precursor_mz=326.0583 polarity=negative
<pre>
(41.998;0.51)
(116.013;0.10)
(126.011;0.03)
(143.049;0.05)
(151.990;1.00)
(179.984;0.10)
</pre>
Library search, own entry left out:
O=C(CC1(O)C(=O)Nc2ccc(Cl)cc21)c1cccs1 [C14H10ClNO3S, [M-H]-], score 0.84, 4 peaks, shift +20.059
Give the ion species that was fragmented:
[M-H]-
So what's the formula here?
C18H14ClNO3
Do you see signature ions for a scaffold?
41.998 = cyanate
Best-matching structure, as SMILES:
O=C1c2ccccc2CCC1C1(O)C(=O)Nc2ccc(Cl)cc21
Which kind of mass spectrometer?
Orbitrap ID-X
Which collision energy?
60% (normalized)
